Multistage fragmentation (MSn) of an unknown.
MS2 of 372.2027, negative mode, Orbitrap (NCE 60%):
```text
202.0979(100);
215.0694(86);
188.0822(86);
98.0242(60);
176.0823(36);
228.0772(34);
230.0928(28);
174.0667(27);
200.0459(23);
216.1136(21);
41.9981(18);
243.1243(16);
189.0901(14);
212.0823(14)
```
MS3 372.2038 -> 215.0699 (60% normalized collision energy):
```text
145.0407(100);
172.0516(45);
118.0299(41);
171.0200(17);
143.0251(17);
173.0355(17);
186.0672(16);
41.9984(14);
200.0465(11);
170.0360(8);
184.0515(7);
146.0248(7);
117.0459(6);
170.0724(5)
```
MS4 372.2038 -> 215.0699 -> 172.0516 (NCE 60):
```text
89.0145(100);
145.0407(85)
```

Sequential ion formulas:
C19H26N5O3- -(C8H17N2O)-> C11H9N3O2- -(C2H3O)-> C9H6N3O-
- Adduct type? [M-H]-
- Give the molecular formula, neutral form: C19H27N5O3
- Translate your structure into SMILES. Cc1nn(C)c2[nH]c(=O)c(CCC(=O)NCC(=O)N3CCCCC3)c(C)c12
